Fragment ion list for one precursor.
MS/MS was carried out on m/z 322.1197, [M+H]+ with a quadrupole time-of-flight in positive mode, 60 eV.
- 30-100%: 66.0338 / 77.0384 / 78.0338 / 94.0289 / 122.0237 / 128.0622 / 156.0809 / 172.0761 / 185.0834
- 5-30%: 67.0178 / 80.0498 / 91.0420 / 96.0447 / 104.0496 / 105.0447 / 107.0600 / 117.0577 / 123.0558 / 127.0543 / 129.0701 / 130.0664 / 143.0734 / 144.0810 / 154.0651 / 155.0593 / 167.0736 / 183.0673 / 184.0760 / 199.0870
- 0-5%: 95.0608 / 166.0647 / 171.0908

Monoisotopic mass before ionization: 321.1113. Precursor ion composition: C18H16N3O3+. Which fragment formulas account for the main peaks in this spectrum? 156.0809 C11H10N+, 122.0237 C6H4NO2+, 94.0289 C5H4NO+. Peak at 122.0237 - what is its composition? C6H4NO2+. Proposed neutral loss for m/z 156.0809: C7H6N2O3. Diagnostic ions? 77.0384 = phenyl. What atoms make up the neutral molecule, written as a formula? C18H15N3O3. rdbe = 13. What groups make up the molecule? amide; benzene ring; pyridine. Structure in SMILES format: O=C(NCc1ccnc(Oc2ccccc2)c1)c1cc[nH]c(=O)c1.
